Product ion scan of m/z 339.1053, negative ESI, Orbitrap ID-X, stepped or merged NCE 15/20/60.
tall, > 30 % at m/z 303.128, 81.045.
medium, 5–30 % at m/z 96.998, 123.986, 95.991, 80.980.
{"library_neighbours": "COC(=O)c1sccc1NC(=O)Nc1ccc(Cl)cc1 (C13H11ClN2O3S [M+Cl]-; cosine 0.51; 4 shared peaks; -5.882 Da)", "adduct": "[M+Cl]-", "candidate_formulas": "C15H20N4OS (+0.4 ppm), C16H26Cl2O (-0.6 ppm), C10H23F2N2O4P (-1.5 ppm), C10H20F4N4S (+4.7 ppm), C14H24O5S (+4.8 ppm); 16 CHNOPSFCl formulas within 5 ppm", "formula": "C15H20N4OS", "groups": "urea, piperidine, thiophene, imidazole", "smiles": "Cc1nccn1CC1CCN(C(=O)Nc2cccs2)CC1"}
